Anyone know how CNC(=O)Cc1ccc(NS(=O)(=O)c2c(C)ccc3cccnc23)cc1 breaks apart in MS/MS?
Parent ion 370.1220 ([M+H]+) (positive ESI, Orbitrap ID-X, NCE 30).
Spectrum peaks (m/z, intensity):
106.0649:100[C7H8N+] 142.0650:23[C10H8N+] 164.0943:66[C9H12N2O+] 206.0270:48[C10H8NO2S+] 247.1232:4 370.1215:11[C19H20N3O3S+]
